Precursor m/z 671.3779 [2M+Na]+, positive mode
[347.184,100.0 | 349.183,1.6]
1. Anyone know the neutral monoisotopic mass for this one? 324.1950
2. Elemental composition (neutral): C19H24N4O
3. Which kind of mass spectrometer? Bruker timsTOF Pro 2
4. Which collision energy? 40 eV
5. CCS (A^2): 279.3
